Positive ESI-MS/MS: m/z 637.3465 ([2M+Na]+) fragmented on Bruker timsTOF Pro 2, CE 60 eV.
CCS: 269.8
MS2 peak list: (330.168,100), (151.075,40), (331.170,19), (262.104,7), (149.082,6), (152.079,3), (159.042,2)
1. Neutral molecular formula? C17H25NO4
2. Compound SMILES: COCC(=O)N(Cc1ccc(OC)cc1OC)C(C)C1CC1
